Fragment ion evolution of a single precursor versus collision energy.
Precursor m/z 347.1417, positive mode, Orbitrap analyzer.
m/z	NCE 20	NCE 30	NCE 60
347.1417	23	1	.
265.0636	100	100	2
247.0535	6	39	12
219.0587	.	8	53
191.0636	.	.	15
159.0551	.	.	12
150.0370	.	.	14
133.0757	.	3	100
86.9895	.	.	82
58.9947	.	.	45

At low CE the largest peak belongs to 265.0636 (C12H13N2O3S+); by high CE, 133.0757 (C8H9N2+) is largest.
- Which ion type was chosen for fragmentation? [M+H]+
- MS2 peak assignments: 265.0636 C12H13N2O3S+, 247.0535 C12H11N2O2S+, 219.0587 C11H11N2OS+, 191.0636 C10H11N2S+, 159.0551 C9H7N2O+, 150.0370 C8H8NS+, 133.0757 C8H9N2+, 86.9895 C3H3OS+
- What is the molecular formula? C18H22N2O3S
- Which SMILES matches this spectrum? Cc1ccc(N=C2SC(CC(=O)O)C(=O)N2C2CCCCC2)cc1
